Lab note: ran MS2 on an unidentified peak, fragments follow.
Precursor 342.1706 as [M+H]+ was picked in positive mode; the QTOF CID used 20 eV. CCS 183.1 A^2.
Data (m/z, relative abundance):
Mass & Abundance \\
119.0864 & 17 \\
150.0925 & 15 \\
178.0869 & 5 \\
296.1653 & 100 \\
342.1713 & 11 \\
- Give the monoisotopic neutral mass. 341.1627
- Ion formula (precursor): C20H24NO4+
- Exercise: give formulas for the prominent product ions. 296.1653 C19H22NO2+; 150.0925 C9H12NO+; 119.0864 C9H11+
- Identify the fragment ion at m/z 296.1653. C19H22NO2+
- Formula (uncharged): C20H23NO4
- What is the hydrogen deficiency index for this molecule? 10
- Common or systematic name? 2-{2-methyl-5-[2-(4-methylphenyl)propanamido]phenoxy}propanoic acid
- Please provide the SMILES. Cc1ccc(C(C)C(=O)Nc2ccc(C)c(OC(C)C(=O)O)c2)cc1
